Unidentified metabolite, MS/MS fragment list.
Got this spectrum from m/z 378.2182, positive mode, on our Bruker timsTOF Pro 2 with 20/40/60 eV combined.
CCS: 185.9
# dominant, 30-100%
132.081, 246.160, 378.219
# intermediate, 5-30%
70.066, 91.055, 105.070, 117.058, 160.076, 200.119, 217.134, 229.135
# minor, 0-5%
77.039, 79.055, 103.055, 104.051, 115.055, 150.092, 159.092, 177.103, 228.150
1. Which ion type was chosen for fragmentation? [M+H]+
2. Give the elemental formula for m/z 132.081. C9H10N+
3. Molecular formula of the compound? C23H27N3O2
4. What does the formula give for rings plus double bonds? 12
5. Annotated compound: N-[1-(3-phenylpropanoyl)pyrrolidin-3-yl]-5,6,7,8-tetrahydroquinoline-2-carboxamide
6. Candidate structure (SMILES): c1cc2c(nc1C(=O)NC1CCN(C(=O)CCc3ccccc3)C1)CCCC2
